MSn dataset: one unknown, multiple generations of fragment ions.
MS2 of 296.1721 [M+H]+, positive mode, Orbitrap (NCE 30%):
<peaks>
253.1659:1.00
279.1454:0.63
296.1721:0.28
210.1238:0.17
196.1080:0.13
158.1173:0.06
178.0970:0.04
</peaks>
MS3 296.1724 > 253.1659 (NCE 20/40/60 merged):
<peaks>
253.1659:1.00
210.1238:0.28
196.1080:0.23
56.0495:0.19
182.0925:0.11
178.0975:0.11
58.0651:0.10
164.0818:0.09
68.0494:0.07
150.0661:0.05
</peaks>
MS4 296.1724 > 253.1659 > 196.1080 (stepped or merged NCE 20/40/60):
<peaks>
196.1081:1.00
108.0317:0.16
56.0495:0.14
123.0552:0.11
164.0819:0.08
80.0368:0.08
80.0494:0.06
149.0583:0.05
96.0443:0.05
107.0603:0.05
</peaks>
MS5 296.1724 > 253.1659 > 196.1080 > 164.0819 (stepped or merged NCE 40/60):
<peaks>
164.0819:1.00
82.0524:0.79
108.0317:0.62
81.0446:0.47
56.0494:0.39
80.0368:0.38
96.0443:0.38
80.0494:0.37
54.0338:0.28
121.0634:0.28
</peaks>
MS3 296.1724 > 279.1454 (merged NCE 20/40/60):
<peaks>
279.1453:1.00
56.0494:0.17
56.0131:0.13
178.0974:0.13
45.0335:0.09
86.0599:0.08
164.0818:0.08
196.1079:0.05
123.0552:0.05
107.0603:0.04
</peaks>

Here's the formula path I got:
C13H22N5O3+ -(CHNO)-> C12H21N4O2+ -(C3H7N)-> C9H14N3O2+ -(CH4O)-> C8H10N3O+
C13H22N5O3+ -(H3N)-> C13H19N4O3+
1. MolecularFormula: C13H21N5O3
2. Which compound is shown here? 4-[6-methoxy-2-(methoxymethyl)pyrimidin-4-yl]-1,4-diazepane-1-carboxamide
3. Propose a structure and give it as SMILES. COCc1nc(OC)cc(N2CCCN(C(N)=O)CC2)n1
